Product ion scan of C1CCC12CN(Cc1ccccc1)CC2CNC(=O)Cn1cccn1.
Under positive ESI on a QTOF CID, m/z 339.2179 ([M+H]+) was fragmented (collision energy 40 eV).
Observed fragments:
strong (>30%): 91.055
medium (5-30%): 122.097 171.092 339.219
weak (<5%): 81.046 94.066 111.056 120.082 126.067 212.144
CCS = 181.9
